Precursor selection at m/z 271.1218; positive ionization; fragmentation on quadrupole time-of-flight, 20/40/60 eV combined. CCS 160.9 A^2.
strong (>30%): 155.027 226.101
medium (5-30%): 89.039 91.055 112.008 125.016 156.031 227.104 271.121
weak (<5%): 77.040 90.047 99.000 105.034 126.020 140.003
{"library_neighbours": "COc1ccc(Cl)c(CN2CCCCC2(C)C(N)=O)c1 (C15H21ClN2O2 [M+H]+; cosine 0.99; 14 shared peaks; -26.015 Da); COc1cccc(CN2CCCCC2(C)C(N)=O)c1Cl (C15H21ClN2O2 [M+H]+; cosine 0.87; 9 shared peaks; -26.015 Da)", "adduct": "[M+H]+", "neutral_mass": "270.1135", "candidate_formulas": "C10H22O6S (+3.0 ppm), C13H19ClN2O2 (+3.8 ppm), C8H19FN4O3S (-6.2 ppm), C8H20Cl2N6 (+6.9 ppm), C8H17ClF2N6 (-9.6 ppm); 24 CHNOPSFCl formulas within 10 ppm", "formula": "C13H19ClN2O2", "precursor_ion": "C13H20ClN2O2+", "smiles": "O(C)c1ccc(Cl)c(CNC(C)(CC)C(N)=O)c1"}
